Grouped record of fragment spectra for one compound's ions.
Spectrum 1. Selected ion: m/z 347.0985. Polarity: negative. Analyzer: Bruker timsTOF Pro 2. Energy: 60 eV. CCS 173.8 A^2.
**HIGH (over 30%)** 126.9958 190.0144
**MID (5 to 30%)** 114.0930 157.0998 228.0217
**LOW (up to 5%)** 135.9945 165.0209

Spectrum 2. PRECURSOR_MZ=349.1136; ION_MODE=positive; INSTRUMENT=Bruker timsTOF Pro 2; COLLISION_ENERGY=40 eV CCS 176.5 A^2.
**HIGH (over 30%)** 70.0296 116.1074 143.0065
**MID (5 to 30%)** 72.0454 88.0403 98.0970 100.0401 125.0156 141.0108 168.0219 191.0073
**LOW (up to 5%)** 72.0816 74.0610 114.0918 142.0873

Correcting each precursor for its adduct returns 348.1058 from 347.0985 as [M-H]-; 348.1063 from 349.1136 as [M+H]+.
- Neutral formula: C15H19ClF2N2O3
- Exercise: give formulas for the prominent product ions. from the [M-H]- precursor, 165.0209 C8H6ClN2-; 157.0998 C7H13N2O2-; 126.9958 C6H4ClO-; 114.0930 C6H12NO-
- Best-matching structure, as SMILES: FC(F)Oc1ccc(Cl)cc1CNC(=O)N1CCOCC1CC
